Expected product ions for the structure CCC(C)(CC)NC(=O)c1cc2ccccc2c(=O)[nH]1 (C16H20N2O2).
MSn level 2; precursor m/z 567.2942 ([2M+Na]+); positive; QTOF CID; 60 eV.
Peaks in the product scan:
{85.1012, 81} C6H13+|{144.0435, 277} C9H6NO+|{169.0657, 45}|{172.0395, 319} C10H6NO2+|{189.0651, 40} C10H9N2O2+
{189.0715, 54}|{197.0605, 999}
CCS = 292.3
